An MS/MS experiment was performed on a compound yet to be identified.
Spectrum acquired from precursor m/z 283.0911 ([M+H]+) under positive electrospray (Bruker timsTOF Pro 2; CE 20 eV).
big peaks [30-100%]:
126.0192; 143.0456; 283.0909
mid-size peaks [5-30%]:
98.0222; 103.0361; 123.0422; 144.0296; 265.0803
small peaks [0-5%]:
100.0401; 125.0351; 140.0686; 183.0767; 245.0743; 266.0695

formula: C10H13F3N2O4
smiles: CCC(NC(=O)c1cc(OC)no1)C(O)C(F)(F)F
